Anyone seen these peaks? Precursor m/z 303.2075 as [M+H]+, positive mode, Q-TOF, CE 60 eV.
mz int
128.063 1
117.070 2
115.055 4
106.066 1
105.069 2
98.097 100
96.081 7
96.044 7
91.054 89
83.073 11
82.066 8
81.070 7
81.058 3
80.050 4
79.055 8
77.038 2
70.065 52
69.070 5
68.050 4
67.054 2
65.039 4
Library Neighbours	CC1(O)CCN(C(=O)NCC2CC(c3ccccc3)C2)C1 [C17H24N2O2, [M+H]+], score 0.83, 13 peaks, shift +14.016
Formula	C18H26N2O2
Fragments	98.097 C6H12N+; 91.054 C7H7+; 70.065 C4H8N+
Smiles	CC1(O)CCCN(C(=O)NCC2(c3ccccc3)CCC2)C1
Name	3-hydroxy-3-methyl-N-[(1-phenylcyclobutyl)methyl]piperidine-1-carboxamide
